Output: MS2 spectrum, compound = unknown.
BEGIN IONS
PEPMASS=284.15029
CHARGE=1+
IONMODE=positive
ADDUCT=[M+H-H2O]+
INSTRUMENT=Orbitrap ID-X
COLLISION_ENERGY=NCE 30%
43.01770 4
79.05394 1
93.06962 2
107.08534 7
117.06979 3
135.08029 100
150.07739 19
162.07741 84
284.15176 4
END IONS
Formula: C15H19N5O2
Smiles: Cc1cc(C(O)CCNc2ncnc3c2ncn3C)c(C)o1
